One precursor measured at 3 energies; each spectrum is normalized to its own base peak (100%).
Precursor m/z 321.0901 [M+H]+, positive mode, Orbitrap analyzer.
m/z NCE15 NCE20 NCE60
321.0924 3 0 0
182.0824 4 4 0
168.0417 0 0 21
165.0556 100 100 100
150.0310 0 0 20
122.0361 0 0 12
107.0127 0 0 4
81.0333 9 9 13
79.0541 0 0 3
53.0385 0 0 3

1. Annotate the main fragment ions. 150.0310 C8H6O3+; 122.0361 C7H6O2+; 81.0333 C5H5O+
2. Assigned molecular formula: C15H16N2O4S
3. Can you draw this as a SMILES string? C(NC(=S)NC(=O)c1c(OC)cccc1OC)c1ccco1
4. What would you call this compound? N-(2,6-dimethoxybenzoyl)-N'-(2-furylmethyl)thiourea
